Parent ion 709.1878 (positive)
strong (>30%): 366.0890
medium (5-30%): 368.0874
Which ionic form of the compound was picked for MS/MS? [2M+Na]+
Elemental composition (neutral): C17H17N3O3S
Report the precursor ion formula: C34H34N6NaO6S2+
Number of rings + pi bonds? 11
Instrument: Bruker timsTOF Pro 2
Which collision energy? stepped 20/40/60 eV
Collision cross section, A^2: 248.2
